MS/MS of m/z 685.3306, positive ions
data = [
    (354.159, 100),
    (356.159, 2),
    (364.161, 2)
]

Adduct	[2M+Na]+
Formula	C18H22FN3O2
Instrument	Bruker timsTOF Pro 2
Collision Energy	40 eV
Ccs	262.9
